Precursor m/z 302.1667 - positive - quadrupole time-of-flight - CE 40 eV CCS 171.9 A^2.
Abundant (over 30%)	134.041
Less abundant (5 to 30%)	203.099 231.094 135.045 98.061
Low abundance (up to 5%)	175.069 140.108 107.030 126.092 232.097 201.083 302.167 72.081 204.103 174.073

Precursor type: [M+H]+
What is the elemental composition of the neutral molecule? C17H20FN3O
Main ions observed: 231.094 C13H12FN2O+; 203.099 C12H12FN2+; 175.069 C10H8FN2+; 140.108 C8H14NO+; 134.041 C8H5FN+; 107.030 C7H4F+; 98.061 C5H8NO+
Notes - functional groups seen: amide; tertiary amine; nitrile; benzene ring; pyrrolidine; aryl fluoride
Structure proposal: N#Cc1cc(F)ccc1CN1CCC(C(=O)N2CCCC2)C1
